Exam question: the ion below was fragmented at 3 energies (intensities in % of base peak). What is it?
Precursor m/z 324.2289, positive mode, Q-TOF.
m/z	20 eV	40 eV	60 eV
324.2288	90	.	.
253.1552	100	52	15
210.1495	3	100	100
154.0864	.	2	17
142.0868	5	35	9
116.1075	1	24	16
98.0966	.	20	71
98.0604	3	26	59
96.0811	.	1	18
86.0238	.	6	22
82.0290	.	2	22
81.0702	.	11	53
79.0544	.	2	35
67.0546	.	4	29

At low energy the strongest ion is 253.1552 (C13H21N2O3+), but at high energy 210.1495 (C12H20NO2+) outgrows it.
ADDUCT: [M+H]+
FRAGMENTS: 253.1552 C13H21N2O3+; 210.1495 C12H20NO2+; 154.0864 C8H12NO2+; 142.0868 C7H12NO2+; 116.1075 C6H14NO+; 98.0966 C6H12N+; 98.0604 C5H8NO+; 96.0811 C6H10N+
FORMULA: C17H29N3O3
SMILES: CCC1CN(C(=O)C2CCN(C(=O)N3CCCC3)CC2)CC1O
